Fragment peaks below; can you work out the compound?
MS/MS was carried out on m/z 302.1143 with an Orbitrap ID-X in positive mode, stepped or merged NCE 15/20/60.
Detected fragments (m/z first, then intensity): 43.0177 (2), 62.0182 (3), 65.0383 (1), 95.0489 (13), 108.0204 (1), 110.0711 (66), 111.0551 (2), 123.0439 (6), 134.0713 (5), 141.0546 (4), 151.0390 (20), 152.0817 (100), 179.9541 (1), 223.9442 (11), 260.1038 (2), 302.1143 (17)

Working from [M+H]+: M = 302.1143 - 1.0073 = 301.1070 Da.
Got 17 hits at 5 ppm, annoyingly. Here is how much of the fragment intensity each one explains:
C10H18F3N3O2S -0.5 ppm, 49%
C12H16FN3O5 -1.2 ppm, 94%
C15H15N3O4 +2.5 ppm, 94%
C13H17F2N3OS +3.3 ppm, 92%
Fragment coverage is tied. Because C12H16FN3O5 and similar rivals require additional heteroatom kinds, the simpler C15H15N3O4 is chosen (+2.5 ppm; RDBE 10).
Interpretation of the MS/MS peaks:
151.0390 C8H7O3+, loss of C7H9N3O
123.0439 C7H7O2+, loss of C8H9N3O2
95.0489 C6H7O+, loss of C9H9N3O3
Substructure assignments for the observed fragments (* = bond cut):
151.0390 *Oc1ccc(OC)cc1C(*)=O
123.0439 *Oc1ccc(OC)cc1*
The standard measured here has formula C15H15N3O4 and structure COc1ccc(Oc2ncccc2NC(C)=O)c(C(N)=O)c1.
